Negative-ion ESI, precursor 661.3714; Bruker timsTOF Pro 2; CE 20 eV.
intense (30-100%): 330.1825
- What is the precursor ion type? [2M-H]-
- Which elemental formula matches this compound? C18H25N3O3
